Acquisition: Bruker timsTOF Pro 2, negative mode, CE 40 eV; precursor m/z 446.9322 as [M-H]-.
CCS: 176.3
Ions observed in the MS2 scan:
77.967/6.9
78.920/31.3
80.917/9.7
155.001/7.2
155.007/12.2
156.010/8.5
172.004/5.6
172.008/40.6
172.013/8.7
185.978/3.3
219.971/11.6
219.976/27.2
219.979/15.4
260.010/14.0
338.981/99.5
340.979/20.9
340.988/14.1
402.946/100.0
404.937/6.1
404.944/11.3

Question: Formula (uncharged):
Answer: C14H13BrN2O6S2
Question: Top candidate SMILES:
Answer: Cc1cc(Br)cc(C(=O)O)c1NS(=O)(=O)c1ccc(S(N)(=O)=O)cc1
Question: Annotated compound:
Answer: 5-bromo-3-methyl-2-(4-sulfamoylbenzenesulfonamido)benzoic acid
